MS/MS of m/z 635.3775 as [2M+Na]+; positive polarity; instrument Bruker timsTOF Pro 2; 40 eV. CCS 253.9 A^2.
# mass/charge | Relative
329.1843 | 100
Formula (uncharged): C17H26N2O3
Formula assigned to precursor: C34H52N4NaO6+
Fragment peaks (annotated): 329.1843 C17H26N2NaO3+
Calculate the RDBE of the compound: 6
